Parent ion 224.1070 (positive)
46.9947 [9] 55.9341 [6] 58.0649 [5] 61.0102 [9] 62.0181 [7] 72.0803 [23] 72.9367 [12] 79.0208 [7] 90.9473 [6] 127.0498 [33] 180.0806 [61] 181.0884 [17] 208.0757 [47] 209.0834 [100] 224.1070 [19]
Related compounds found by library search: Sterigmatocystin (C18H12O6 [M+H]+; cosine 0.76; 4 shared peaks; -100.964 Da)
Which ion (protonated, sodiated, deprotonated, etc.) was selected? [M+H-H2O]+
So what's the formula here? C15H15NO2
Identity: mefenamic acid
Q: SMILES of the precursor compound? Cc1cccc(Nc2ccccc2C(=O)O)c1C
Instrument: Orbitrap ID-X
Which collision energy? NCE 60%
